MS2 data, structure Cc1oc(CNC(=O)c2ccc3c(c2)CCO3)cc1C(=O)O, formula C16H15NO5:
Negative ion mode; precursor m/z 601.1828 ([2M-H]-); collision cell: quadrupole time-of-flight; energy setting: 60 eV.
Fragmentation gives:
Large [> 30 %] | 200.073,256.098
Medium [5–30 %] | 119.050,161.061,162.056,175.077,198.056,201.092,212.108,228.104,238.089
Small [≤ 5 %] | 108.046,184.039,185.049,199.063,214.087
